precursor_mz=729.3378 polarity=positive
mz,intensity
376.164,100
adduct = [2M+Na]+
formula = C20H23N3O3
precursor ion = C40H46N6NaO6+
fragments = 376.164 C20H23N3NaO3+
instrument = Bruker timsTOF Pro 2
collision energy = 40 eV
ccs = 266.4
